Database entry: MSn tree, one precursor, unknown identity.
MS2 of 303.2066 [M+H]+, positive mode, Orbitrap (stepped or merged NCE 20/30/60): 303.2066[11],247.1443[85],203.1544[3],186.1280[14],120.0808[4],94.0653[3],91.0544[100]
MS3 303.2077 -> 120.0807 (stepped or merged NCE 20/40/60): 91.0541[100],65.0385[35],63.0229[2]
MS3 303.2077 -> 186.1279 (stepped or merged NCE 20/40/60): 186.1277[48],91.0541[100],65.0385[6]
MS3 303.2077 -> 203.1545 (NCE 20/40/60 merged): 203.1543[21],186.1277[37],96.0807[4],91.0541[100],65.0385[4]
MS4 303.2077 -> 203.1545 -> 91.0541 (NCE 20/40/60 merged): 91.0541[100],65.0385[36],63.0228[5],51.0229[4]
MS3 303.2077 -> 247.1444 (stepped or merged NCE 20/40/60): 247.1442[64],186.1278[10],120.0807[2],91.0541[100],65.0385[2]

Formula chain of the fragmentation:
C18H27N2O2+ -(C10H17NO2)-> C8H10N+
C18H27N2O2+ -(C5H11NO2)-> C13H16N+
C18H27N2O2+ -(C5H8O2)-> C13H19N2+ -(C6H12N2)-> C7H7+
C18H27N2O2+ -(C4H8)-> C14H19N2O2+
Formula	C18H26N2O2
Smiles	c1cccc(CN2CC(NC(=O)OC(C)(C)C)C3(CC3)C2)c1
